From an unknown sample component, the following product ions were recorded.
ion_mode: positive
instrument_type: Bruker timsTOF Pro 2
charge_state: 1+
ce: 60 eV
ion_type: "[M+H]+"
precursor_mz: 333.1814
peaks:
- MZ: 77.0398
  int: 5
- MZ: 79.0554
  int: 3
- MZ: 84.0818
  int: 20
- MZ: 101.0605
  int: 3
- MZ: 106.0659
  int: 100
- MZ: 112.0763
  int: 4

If [M+H]+ is correct, the neutral compound is 333.1814 - 1.0073 = 332.1741 Da.
Formula: C18H24N2O4, +1.6 ppm, RDBE 8 (one of 34 candidates at 10 ppm).
Interpretation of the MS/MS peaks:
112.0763 C6H10NO+, loss of C12H15NO3
106.0659 C7H8N+, loss of C11H17NO4
101.0605 C5H9O2+, loss of C13H16N2O2
84.0818 C5H10N+, loss of C13H15NO4; tetrahydropyridinium (piperidine type)
77.0398 C6H5+, loss of C12H20N2O4; phenyl
Thus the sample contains ethyl 1-[2-(4-acetamidophenyl)acetyl]piperidine-3-carboxylate (C18H24N2O4), drawn as C1CC(C(=O)OCC)CN(C(=O)Cc2ccc(NC(C)=O)cc2)C1.
